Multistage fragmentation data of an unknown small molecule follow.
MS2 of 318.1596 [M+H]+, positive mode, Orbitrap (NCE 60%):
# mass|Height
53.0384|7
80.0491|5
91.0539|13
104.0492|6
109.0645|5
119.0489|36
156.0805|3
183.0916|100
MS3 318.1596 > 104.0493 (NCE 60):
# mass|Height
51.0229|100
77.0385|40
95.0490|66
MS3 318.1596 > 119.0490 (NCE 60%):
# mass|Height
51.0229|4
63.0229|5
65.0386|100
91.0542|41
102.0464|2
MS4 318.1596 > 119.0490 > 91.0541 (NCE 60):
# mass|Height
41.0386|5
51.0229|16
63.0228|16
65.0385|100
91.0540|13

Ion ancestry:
C20H20N3O+ -(C13H14N2O)-> C7H6N+
C20H20N3O+ -(C12H13N3)-> C8H7O+ -(CO)-> C7H7+
formula: C20H19N3O
name: 2-methyl-N-(2-(2-phenylpyrimidin-5-yl)ethyl)benzamide
smiles: C(Cc1cnc(-c2ccccc2)nc1)NC(=O)c1ccccc1C
